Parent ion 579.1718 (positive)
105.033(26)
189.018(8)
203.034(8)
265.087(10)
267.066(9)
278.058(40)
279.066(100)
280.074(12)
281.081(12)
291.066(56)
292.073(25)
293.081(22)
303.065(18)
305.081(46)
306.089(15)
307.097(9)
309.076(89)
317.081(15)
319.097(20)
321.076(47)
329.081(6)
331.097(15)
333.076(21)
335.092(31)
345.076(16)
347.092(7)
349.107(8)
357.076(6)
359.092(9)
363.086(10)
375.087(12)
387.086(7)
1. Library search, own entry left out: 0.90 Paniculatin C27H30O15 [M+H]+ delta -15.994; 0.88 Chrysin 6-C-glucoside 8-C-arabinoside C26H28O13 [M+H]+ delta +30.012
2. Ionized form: [M+H]+
3. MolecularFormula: C27H30O14
4. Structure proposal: C1(CO)OC(c2c(O)c(C3OC(CO)C(O)C(O)C3O)c(O)c3c(=O)cc(-c4ccccc4)oc23)C(O)C(O)C1O
5. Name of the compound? chrisin-6,8-C-glycoside
6. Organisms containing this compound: Passiflora quadrangularis, Lychnophora ericoides
7. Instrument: Orbitrap ID-X
8. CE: NCE 60
